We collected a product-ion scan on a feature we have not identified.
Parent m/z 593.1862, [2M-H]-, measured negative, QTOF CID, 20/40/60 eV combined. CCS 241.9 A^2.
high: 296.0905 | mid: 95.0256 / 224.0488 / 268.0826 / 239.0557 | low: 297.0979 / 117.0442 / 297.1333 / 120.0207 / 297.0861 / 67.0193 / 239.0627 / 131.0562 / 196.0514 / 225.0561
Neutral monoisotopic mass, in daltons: 297.0974. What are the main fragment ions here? 296.0905 C13H10N7O2-; 95.0256 C4H3N2O-. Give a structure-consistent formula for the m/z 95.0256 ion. C4H3N2O-. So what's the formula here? C13H11N7O2. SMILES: Cn1nnnc1-c1cccc(NC(=O)c2ccc(=O)[nH]n2)c1.
